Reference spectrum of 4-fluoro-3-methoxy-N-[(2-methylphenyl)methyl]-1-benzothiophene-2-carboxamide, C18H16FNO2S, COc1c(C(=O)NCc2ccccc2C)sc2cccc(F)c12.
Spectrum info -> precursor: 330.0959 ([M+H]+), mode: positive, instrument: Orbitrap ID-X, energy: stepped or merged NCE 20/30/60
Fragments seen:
M/Z,relative abundance,Ion
79.0540,7,C6H7+
95.0489,2,
103.0540,4,C8H7+
105.0696,100,C8H9+
209.0067,39,C10H6FO2S+
211.9938,5,
226.0334,3,C10H9FNO2S+
330.0958,26,C18H17FNO2S+
